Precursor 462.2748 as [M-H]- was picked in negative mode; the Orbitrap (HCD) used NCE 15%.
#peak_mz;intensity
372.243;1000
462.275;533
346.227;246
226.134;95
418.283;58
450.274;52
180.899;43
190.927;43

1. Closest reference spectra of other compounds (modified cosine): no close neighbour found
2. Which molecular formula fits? C28H37N3O3
3. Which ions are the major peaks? 450.274 C27H36N3O3-; 418.283 C27H36N3O-; 372.243 C25H30N3-; 346.227 C23H28N3-; 226.134 C14H16N3-
4. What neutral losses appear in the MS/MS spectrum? CO2 (carbon dioxide) to 418.283
5. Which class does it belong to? Organoheterocyclic compounds / Benzimidazoles
6. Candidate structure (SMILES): CCOCCn1c(C2CCN(CCc3ccc(C(C)(C)C(=O)O)cc3)CC2)nc2ccccc21
7. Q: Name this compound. Bilastine
